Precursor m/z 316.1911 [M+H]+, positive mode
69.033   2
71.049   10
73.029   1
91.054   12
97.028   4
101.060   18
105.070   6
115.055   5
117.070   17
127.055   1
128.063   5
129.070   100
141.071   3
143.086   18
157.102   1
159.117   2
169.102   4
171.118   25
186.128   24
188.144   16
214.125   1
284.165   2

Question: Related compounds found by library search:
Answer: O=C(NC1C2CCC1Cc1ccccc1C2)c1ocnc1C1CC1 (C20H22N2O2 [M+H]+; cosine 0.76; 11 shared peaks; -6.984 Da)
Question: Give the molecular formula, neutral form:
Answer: C19H25NO3
Question: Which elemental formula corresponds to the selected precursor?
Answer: C19H26NO3+
Question: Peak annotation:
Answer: 186.128 C13H16N+; 171.118 C13H15+; 129.070 C10H9+
Question: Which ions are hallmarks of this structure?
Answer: 91.054 = benzyl/tropylium
Question: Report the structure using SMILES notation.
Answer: COC1(C(=O)N2Cc3ccccc3C3(CCCC3)C2)CCOC1
Question: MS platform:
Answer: Bruker timsTOF Pro 2
Question: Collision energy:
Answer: 40 eV
Question: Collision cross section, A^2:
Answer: 170.3
